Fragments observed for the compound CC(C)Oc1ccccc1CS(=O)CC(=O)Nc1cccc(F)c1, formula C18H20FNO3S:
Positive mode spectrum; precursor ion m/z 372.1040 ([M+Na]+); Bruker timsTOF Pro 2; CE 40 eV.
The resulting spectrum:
105.0331/9 C7H5O+
147.0354/6
147.0712/6
174.0335/8
175.0352/6
175.0391/5
183.1123/5
223.0078/100 C8H7FNNaO2S+
225.0003/13
301.0701/5
372.1052/9 C18H20FNNaO3S+
